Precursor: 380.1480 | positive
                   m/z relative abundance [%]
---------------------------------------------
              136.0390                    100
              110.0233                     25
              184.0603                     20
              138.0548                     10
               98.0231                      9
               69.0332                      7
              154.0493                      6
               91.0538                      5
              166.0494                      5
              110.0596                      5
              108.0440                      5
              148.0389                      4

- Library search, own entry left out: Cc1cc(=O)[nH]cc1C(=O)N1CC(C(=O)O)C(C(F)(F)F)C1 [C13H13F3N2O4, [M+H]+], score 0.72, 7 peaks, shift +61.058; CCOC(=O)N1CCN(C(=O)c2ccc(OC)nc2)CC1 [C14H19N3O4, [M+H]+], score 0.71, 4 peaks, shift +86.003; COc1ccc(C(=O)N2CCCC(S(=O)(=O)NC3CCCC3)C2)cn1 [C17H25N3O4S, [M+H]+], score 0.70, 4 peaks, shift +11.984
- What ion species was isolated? [M+H]+
- What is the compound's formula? C22H21NO5
- Is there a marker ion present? 91.0538 = benzyl/tropylium
- Structure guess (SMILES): O=C1C2C3c4ccccc4C(c4ccccc43)C2C(=O)N1C(CO)(CO)CO
- Instrument: Orbitrap ID-X
- Collision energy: NCE 60
